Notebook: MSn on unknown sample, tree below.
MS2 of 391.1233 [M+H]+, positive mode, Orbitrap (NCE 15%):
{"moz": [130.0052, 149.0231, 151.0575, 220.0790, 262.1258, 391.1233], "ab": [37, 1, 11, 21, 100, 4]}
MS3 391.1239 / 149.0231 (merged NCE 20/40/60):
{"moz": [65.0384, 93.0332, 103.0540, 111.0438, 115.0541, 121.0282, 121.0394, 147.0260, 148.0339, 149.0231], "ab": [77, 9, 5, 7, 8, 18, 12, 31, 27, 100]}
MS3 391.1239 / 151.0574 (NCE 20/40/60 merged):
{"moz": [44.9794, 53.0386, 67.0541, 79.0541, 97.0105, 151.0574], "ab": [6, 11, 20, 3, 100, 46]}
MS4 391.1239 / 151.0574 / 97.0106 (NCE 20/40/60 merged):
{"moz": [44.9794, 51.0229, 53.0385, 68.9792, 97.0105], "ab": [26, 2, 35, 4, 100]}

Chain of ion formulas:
C20H24ClN2O2S+, minus C11H13ClN2O2 gives C9H11S+, minus C4H6 gives C5H5S+
FORMULA: C20H23ClN2O2S
SMILES: O=C(N1CCC(Oc2ccncc2Cl)CC1)C1(c2cccs2)CCCC1
